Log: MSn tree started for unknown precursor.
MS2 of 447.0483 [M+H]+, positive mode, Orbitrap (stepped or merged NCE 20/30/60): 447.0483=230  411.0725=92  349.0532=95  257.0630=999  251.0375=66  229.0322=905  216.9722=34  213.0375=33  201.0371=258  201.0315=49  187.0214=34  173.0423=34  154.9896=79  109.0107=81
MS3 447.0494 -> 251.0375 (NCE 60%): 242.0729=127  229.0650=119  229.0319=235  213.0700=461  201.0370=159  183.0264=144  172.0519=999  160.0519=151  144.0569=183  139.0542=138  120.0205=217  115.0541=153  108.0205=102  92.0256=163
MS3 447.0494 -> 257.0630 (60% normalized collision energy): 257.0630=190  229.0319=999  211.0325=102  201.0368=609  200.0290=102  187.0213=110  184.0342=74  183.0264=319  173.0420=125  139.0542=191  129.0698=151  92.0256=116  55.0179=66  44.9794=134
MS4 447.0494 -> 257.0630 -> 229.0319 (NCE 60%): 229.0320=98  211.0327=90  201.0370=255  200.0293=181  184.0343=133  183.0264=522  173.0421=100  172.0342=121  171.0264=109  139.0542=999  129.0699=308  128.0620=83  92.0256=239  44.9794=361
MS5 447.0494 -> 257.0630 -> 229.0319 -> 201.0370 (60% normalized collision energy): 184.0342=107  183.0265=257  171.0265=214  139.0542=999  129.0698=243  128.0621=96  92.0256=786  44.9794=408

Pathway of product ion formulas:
C22H20ClO4S2+ -(C7H7ClO2S)-> C15H13O2S+ -(C2H4)-> C13H9O2S+ -(CO)-> C12H9OS+
Q: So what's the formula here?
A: C22H19ClO4S2
Q: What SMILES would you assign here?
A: CS(=O)(=O)c1ccc(C(=O)C2=C(Sc3ccccc3)C3CCC(C3)C2=O)c(Cl)c1
Q: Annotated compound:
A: Benzobicyclon
